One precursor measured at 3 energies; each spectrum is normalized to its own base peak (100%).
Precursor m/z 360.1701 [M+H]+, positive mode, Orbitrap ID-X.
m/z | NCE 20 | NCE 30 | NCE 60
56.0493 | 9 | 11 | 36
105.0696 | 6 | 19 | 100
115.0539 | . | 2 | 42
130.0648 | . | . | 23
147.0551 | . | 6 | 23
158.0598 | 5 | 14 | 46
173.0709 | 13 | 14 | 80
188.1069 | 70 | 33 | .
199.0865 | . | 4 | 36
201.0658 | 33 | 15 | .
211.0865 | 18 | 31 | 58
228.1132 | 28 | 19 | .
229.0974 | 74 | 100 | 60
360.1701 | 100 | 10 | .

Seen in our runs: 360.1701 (C22H22N3O2+) tops the low-energy scan, 105.0696 (C8H9+) tops the high-energy scan.
fragments: 228.1132 C13H14N3O+; 211.0865 C13H11N2O+; 199.0865 C12H11N2O+; 188.1069 C12H14NO+; 173.0709 C10H9N2O+; 158.0598 C10H8NO+; 130.0648 C9H8N+; 115.0539 C9H7+
formula: C22H21N3O2
smiles: c1cc(-c2ccccc2)nn(C2CN(C(=O)Cc3ccccc3C)C2)c1=O
